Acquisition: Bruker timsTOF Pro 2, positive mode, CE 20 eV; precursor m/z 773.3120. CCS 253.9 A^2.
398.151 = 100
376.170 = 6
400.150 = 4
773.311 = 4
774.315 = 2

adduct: [2M+Na]+
formula: C19H25N3O3S
